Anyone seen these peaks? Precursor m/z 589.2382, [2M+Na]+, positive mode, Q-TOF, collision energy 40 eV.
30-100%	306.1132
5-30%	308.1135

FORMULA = C14H21NO3S
